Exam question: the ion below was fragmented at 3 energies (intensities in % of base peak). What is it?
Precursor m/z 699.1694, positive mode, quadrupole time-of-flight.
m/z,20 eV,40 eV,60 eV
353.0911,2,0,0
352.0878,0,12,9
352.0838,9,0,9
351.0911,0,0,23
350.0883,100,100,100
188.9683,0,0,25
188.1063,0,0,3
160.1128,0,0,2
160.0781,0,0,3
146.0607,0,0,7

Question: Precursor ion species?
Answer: [2M+H]+
Question: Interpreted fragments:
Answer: 350.0883 C17H20NO3S2+; 188.9683 C6H5O3S2+
Question: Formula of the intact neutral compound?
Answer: C17H19NO3S2
Question: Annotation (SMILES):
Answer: CC1CCCN(C(=O)c2csc(S(C)(=O)=O)c2)c2ccccc21
